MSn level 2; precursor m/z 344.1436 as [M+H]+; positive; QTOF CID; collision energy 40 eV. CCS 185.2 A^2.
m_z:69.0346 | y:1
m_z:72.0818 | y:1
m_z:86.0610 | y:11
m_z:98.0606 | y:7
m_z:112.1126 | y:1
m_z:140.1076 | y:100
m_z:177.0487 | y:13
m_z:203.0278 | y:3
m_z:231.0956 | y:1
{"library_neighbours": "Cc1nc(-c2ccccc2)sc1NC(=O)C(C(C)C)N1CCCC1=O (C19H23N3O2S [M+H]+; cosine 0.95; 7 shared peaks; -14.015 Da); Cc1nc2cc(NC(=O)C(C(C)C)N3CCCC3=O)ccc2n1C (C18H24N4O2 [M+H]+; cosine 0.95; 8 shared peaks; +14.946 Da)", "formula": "C18H21N3O2S", "fragments": "203.0278 C10H7N2OS+, 177.0487 C9H9N2S+, 140.1076 C8H14NO+, 98.0606 C5H8NO+, 86.0610 C4H8NO+", "smiles": "CC(C)C(C(=O)Nc1cnc(-c2ccccc2)s1)N1CCCC1=O", "name": "3-methyl-2-(2-oxopyrrolidin-1-yl)-N-(2-phenyl-1,3-thiazol-5-yl)butanamide"}
